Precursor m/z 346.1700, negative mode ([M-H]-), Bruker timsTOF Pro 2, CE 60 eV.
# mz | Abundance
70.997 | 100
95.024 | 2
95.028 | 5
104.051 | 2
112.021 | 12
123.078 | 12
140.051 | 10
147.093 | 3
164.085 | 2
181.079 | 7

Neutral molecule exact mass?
347.1780
Candidate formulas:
C17H25N5OS (-2.0 ppm), C14H26ClF4N3 (+6.2 ppm), C12H23ClFN9 (+6.9 ppm); 37 CHNOPSFCl formulas within 10 ppm
Elemental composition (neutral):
C17H25N5OS
Precursor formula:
C17H24N5OS-
Major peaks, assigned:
181.079 C9H13N2S-, 112.021 C5H6NS-
Structure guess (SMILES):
c1(C)nc2c(s1)C(N(C)C(=O)Nc1cn(C)nc1C(C)C)CCC2
